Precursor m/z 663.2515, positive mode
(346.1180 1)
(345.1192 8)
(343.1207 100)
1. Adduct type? [2M+Na]+
2. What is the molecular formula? C15H20N4O2S
3. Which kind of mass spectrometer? Bruker timsTOF Pro 2
4. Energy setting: 40 eV
5. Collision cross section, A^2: 251.9
